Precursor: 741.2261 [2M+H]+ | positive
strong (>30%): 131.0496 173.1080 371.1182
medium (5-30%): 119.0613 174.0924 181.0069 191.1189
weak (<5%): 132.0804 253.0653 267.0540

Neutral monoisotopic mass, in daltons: 370.1100. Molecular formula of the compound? C18H18N4O3S. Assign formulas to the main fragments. 173.1080 C11H13N2+; 131.0496 C9H7O+; 119.0613 C7H7N2+. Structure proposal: O=C1CC(c2ccccc2)N(S(=O)(=O)c2c[nH]c3ncccc23)CCN1. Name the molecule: 7-phenyl-1-{1H-pyrrolo[2,3-b]pyridine-3-sulfonyl}-1,4-diazepan-5-one. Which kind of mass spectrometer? Bruker timsTOF Pro 2. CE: 40 eV. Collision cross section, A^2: 261.0.
